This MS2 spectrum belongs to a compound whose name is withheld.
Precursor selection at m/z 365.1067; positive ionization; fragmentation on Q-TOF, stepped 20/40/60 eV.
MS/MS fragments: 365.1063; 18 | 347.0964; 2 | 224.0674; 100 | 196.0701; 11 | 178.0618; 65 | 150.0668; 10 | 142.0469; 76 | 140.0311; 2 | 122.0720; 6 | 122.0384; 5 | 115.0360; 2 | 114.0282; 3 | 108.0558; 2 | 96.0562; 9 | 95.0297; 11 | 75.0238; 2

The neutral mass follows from [M+H]+ as 365.1067 - 1.0073 = 364.0994 Da.
Accurate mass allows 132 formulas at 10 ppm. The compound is C16H14F2N4O4 (+3.1 ppm, 11 rings plus double bonds).
Peak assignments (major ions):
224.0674 C9H10N3O4+, loss of C7H5F2N
196.0701 C8H10N3O3+, loss of C8H5F2NO
142.0469 C7H6F2N+, loss of C9H9N3O4
122.0384 C7H5FN+, loss of C9H10FN3O4
95.0297 C6H4F+, loss of C10H11FN4O4
Annotated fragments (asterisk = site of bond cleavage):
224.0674 *C(=O)CC(*)C(=O)Nc1ccn(CC(=O)O)n1
142.0469 *CN(*)c1ccc(F)cc1F
Everything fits O=C(O)Cn1ccc(NC(=O)C2CC(=O)N(c3ccc(F)cc3F)C2)n1, a C16H14F2N4O4 molecule.
